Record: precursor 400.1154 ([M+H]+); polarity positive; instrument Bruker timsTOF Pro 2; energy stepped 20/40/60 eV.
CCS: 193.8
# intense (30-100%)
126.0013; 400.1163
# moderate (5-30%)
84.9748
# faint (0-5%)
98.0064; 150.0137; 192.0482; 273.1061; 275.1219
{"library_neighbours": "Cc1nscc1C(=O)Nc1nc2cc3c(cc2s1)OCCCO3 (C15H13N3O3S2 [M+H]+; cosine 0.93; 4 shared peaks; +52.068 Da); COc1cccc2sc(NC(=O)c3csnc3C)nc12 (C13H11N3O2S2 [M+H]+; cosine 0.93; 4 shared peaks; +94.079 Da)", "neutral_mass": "399.1075", "formula": "C20H21N3O2S2", "fragments": "273.1061 C15H17N2OS+, 126.0013 C5H4NOS+", "smiles": "COc1ccccc1-c1csc(C2CCN(C(=O)c3csnc3C)CC2)n1"}
